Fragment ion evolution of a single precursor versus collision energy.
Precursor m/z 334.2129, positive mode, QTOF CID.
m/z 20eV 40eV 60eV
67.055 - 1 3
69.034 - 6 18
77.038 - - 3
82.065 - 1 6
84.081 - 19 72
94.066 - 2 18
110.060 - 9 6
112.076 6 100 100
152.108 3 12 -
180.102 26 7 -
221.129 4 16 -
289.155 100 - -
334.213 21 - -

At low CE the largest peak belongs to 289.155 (C16H21N2O3+); by high CE, 112.076 (C6H10NO+) is largest.
Adduct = [M+H]+
Fragments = 289.155 C16H21N2O3+, 221.129 C12H17N2O2+, 180.102 C10H14NO2+, 152.108 C9H14NO+, 112.076 C6H10NO+, 94.066 C6H8N+, 84.081 C5H10N+, 69.034 C4H5O+
Formula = C18H27N3O3
Smiles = CN(C)C(CNC(=O)C1CCN(C(=O)C2CC2)CC1)c1ccco1
